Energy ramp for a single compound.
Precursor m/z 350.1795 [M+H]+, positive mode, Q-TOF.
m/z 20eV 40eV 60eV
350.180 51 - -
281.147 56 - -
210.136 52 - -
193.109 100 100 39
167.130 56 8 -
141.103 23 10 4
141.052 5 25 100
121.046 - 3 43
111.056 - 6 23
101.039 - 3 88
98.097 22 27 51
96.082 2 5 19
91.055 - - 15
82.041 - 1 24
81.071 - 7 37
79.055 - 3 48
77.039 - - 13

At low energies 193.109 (C9H13N4O+) dominates the spectrum; 141.052 (C8H7F2+) does so at high energies.
Q: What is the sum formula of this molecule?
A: C17H21F2N5O
Q: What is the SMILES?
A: CC(NC(=O)N1CCCC(Cn2ccnn2)C1)c1cccc(F)c1F
Q: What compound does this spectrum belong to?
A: N-[1-(2,3-difluorophenyl)ethyl]-3-[(1H-1,2,3-triazol-1-yl)methyl]piperidine-1-carboxamide
